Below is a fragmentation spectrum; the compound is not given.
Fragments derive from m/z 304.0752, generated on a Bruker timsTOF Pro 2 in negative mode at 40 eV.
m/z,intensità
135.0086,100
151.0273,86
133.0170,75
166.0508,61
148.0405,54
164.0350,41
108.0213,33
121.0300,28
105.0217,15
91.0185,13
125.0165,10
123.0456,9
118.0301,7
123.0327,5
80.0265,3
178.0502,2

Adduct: [M-H]-
Formula: C16H16ClNO3
Smiles: c1cc(CCNC(=O)c2ccc(OC)cc2O)ccc1Cl
